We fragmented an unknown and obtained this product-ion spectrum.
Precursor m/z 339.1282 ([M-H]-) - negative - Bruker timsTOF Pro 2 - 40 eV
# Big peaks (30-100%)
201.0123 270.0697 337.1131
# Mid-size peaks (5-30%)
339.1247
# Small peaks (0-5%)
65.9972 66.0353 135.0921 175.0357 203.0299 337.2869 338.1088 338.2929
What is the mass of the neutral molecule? 340.1358. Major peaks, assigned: 270.0697 C14H12N3OS-; 203.0299 C10H7N2OS-; 201.0123 C10H5N2OS-; 66.0353 C4H4N-; 65.9972 C3NO-. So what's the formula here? C18H20N4OS. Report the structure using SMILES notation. O=C(Nc1cc(-c2ccccc2)ns1)N1CCC(N2CC=CC2)C1.
